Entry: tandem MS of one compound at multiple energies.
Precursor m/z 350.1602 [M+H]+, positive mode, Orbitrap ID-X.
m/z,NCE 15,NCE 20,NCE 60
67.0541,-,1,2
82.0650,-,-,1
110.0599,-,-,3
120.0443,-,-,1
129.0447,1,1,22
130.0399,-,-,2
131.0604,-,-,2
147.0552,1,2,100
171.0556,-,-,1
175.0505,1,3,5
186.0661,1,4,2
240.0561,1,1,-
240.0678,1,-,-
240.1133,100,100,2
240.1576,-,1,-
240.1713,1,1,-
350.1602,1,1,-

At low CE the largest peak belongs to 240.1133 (C14H14N3O+); by high CE, 147.0552 (C8H7N2O+) is largest.
Question: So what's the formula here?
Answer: C19H19N5O2
Question: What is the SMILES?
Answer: c1cc(C)nnc1OC1CCCN(C(=O)c2cnc3ccccc3n2)C1
